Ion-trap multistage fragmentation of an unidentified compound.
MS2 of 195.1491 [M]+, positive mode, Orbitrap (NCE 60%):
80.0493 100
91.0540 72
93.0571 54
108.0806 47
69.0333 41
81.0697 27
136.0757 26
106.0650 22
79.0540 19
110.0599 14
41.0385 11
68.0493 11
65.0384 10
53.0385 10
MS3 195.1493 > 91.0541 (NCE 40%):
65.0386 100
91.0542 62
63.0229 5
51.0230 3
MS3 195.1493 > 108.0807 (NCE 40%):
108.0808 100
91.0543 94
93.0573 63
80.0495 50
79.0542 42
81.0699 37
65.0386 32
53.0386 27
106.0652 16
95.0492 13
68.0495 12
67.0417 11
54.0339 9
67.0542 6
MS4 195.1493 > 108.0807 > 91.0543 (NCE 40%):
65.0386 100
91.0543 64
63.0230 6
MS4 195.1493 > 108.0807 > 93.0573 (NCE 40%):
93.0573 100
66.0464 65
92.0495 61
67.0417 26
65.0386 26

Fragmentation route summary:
C11H19N2O+ -(C4H12N2O)-> C7H7+
C11H19N2O+ -(C4H9NO)-> C7H10N+ -(H3N)-> C7H7+
C11H19N2O+ -(C4H9NO)-> C7H10N+ -(CH3)-> C6H7N+
Formula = C11H19N2O+
Class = Organoheterocyclic compounds > Pyrrolidines > N-alkylpyrrolidines
Name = Oxotremorine M
Smiles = C(#CCN1CCCC1=O)C[N+](C)(C)C
